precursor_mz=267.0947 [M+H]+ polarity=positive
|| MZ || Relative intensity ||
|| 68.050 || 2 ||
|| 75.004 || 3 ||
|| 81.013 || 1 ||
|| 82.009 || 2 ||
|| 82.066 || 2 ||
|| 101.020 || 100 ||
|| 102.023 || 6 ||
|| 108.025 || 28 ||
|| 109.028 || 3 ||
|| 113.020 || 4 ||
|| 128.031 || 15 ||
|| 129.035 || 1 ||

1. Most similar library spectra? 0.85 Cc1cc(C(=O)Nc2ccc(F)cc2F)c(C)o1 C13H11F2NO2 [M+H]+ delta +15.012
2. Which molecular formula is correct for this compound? C13H12F2N2O2
3. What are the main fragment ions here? 128.031 C6H4F2N+, 113.020 C6H3F2+, 108.025 C6H3FN+
4. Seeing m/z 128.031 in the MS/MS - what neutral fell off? C7H9NO2
5. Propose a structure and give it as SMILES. Cc1noc(C)c1CC(=O)Nc1cc(F)ccc1F
6. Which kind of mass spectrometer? Bruker timsTOF Pro 2
7. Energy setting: 60 eV
8. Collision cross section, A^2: 161.9
